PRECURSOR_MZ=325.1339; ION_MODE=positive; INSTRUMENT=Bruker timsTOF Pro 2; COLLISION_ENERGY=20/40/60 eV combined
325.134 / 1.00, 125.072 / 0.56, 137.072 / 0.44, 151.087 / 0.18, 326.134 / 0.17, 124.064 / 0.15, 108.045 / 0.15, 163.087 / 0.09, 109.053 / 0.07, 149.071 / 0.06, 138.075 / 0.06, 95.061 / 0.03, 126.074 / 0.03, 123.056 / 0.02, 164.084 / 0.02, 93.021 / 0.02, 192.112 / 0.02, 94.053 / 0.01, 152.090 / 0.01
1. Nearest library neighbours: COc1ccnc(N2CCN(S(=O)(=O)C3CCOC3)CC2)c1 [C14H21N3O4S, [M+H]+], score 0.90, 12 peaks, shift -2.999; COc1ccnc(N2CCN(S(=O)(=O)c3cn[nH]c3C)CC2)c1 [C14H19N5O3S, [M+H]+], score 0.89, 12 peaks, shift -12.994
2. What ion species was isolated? [M+H]+
3. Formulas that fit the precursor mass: C12H14F2N8O (+2.3 ppm), C14H20N4O3S (+3.1 ppm), C12H22F2N4S2 (+3.8 ppm), C19H20N2OS (-9.3 ppm), C14H17FN4O4 (+10.0 ppm); 49 CHNOPSFCl formulas within 10 ppm
4. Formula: C14H20N4O3S
5. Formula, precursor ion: C14H21N4O3S+
6. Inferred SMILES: COc1ccnc(N2CCN(S(=O)(=O)CCCC#N)CC2)c1
